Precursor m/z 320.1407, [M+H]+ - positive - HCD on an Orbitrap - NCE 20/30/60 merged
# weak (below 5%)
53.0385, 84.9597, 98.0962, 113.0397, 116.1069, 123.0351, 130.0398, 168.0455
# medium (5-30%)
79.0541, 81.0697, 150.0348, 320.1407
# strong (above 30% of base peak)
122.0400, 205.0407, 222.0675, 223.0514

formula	C16H18FN3O3
groups	amide, phenol, alcohol, benzene ring, pyrazole, aryl fluoride
smiles	C(=O)(NC1CCC(O)CC1)c1nn(-c2ccccc2F)cc1O
